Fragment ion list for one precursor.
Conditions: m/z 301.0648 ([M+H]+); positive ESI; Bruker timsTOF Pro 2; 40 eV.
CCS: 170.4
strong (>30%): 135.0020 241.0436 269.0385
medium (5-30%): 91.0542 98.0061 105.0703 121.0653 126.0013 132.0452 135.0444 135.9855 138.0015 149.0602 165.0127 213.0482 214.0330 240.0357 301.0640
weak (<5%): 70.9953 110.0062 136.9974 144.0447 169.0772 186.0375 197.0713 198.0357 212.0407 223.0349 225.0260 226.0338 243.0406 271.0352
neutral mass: 300.0569
neutral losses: CH4O (methanol) to 269.0385
diagnostic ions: 91.0542 = benzyl/tropylium
formula: C15H12N2O3S
smiles: COC(=O)c1ccc(Cc2nc3ccsc3c(=O)[nH]2)cc1
